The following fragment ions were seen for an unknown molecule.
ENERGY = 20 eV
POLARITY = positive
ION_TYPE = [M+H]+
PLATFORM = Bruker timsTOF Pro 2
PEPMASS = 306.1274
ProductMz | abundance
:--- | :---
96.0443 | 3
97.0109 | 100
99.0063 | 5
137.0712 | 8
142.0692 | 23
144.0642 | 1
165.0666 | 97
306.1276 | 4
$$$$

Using [M+H]+, the arithmetic 306.1274 - 1.0073 gives 305.1201 Da for M.
Elemental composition C15H19N3O2S (+1.1 ppm, RDBE 8), picked from 40 formulas within 10 ppm.
Diagnostic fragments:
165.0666 C8H9N2O2+, loss of C7H11NS
142.0692 C7H12NS+, loss of C8H8N2O2
137.0712 C7H9N2O+, loss of C8H11NOS
97.0109 C5H5S+, loss of C10H15N3O2
96.0443 C5H6NO+, loss of C10H14N2OS
Fragment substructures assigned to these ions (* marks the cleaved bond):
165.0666 *C(=O)Cc1c(C)nc(C)[nH]c1=O
142.0692 *N(CC)Cc1cccs1
137.0712 *Cc1c(C)nc(C)[nH]c1=O
97.0109 *Cc1cccs1
The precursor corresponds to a C15H19N3O2S species with structure O=C(Cc1c(C)nc(C)[nH]c1=O)N(CC)Cc1cccs1.
